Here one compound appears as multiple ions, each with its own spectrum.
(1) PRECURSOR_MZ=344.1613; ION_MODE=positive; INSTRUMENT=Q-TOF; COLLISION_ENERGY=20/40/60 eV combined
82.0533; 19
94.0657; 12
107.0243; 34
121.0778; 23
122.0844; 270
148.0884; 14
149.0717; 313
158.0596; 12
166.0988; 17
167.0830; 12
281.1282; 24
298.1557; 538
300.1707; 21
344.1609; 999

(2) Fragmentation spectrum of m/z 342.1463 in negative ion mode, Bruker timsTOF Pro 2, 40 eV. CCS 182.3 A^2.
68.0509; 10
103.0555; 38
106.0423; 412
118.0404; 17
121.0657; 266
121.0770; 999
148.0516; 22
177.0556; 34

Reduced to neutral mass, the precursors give 343.1540 from 344.1613 as [M+H]+; 343.1536 from 342.1463 as [M-H]-.
Which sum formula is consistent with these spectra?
C18H21N3O4
MS2 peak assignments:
from the [M+H]+ precursor, 298.1557 C17H20N3O2+, 149.0717 C8H9N2O+, 122.0844 C7H10N2+, 107.0243 C5H3N2O+
Resolved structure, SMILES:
COc1cccc(CC(NC(=O)c2cnc3n2CCCC3)C(=O)O)c1
